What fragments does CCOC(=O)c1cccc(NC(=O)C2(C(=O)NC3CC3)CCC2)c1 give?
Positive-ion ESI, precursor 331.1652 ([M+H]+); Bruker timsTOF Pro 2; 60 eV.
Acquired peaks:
80.0508=0.302 <C5H6N+>
82.0664=0.734 <C5H8N+>
92.0508=0.271 <C6H6N+>
110.0247=0.623
110.0609=0.456 <C6H8NO+>
138.0561=0.257 <C7H8NO2+>
144.0454=1.000 <C9H6NO+>
200.0352=0.423
Ion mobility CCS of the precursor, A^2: 187.3
